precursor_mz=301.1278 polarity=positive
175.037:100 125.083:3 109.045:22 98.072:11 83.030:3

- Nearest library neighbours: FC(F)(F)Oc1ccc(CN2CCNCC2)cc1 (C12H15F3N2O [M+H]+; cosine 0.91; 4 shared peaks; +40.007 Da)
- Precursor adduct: [M+H]+
- Candidate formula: C13H15F3N4O
- Determine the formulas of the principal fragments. 175.037 C8H6F3O+, 98.072 C4H8N3+
- Which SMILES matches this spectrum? Cc1nc(CCNCc2cccc(OC(F)(F)F)c2)n[nH]1
- Name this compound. [2-(5-methyl-1H-1,2,4-triazol-3-yl)ethyl]({[3-(trifluoromethoxy)phenyl]methyl})amine
- Instrument: Bruker timsTOF Pro 2
- Which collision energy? 40 eV
- CCS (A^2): 167.4
